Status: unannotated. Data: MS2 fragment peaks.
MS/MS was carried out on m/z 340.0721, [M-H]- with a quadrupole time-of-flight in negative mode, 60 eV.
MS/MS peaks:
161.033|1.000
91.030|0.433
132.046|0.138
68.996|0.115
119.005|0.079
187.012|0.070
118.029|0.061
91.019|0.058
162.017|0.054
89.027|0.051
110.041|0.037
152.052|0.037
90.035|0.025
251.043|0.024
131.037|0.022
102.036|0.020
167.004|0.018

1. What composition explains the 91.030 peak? C5H3N2-
2. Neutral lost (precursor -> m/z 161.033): C9H6FNO2
3. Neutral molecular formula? C15H11F4N3O2
4. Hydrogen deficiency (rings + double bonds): 10
5. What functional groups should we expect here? amide; benzene ring; pyridine; trifluoromethyl; aryl fluoride
6. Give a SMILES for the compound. CC(=O)Nc1cc(C(=O)Nc2cccc(C(F)(F)F)n2)ccc1F
